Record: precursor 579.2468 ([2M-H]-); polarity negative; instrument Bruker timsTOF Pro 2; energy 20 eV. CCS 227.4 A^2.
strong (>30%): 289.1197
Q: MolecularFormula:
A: C15H18N2O4
Q: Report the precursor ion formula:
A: C30H35N4O8-
